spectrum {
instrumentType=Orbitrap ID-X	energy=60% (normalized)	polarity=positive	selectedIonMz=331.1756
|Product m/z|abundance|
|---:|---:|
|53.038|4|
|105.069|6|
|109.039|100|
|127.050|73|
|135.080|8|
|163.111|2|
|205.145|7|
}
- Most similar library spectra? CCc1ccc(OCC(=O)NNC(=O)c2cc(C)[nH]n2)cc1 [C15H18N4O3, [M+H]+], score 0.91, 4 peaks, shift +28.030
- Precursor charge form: [M+H]+
- Best-fit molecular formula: C17H22N4O3
- Determine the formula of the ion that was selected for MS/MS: C17H23N4O3+
- Anyone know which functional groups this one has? amide; benzene ring; pyrazole
- Annotation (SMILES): Cc1ccc(C(C)C)c(OCC(=O)NNC(=O)c2cc(C)[nH]n2)c1
